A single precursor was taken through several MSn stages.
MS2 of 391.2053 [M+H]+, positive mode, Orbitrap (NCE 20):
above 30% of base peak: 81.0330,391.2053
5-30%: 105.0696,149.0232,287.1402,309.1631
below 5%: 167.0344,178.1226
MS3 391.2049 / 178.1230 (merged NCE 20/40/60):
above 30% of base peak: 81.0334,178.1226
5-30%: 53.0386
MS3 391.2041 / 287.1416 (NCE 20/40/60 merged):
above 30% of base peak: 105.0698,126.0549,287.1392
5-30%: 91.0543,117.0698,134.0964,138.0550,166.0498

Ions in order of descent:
C21H31N2O3S+, minus C10H15NO2S gives C11H16NO+
1. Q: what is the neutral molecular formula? C21H30N2O3S
2. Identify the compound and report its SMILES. Cc1cc(C)c(C)c(S(=O)(=O)NCC2CCN(Cc3ccco3)CC2)c1C
